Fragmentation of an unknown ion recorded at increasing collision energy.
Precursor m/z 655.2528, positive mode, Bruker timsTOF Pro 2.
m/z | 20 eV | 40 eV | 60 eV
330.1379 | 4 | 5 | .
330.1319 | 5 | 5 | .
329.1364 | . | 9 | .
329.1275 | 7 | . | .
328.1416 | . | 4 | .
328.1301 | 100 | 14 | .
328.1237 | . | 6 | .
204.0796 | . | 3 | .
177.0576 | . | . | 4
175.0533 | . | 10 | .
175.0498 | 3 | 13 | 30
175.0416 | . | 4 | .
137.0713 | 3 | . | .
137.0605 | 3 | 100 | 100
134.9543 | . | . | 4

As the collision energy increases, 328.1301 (C17H18N3O4+) gives way to 137.0605 (C8H9O2+) as the dominant ion.
What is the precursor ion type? [2M+H]+
Based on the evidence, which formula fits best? C17H17N3O4
Give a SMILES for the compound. COc1ccc(CNC(=O)c2ccc3c(c2)[nH]c(=O)n3C)cc1O
What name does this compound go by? N-[(3-hydroxy-4-methoxyphenyl)methyl]-1-methyl-2-oxo-2,3-dihydro-1H-1,3-benzodiazole-5-carboxamide
